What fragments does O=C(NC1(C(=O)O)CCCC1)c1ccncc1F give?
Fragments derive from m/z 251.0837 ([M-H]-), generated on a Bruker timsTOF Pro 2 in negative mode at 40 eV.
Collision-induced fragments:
# MZ  RelativeIntensity
76.019  0.16
78.035  0.03
96.026  1.00
158.049  0.10
159.056  0.05
187.088  0.03
